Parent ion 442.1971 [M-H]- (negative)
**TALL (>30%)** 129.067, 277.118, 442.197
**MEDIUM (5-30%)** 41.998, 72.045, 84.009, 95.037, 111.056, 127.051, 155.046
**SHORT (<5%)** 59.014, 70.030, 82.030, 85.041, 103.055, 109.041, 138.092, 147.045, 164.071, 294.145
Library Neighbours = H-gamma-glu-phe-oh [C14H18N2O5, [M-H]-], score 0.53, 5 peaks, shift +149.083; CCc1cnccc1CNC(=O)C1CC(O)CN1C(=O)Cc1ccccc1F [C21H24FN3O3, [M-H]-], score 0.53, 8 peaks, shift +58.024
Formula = C23H29N3O6
Fragments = 277.118 C14H17N2O4-; 129.067 C5H9N2O2-; 41.998 CNO-
Rdbe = 11
Smiles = Cc1cc(C(C(=O)N2CC(O)CC2C(=O)NC(CC(=O)O)c2ccccc2)C(C)C)on1
Name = VHL Ligand 8
Instrument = Orbitrap ID-X, MSn scans merged into one pseudo-MS2
Collision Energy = merged NCE 20/30/40/60
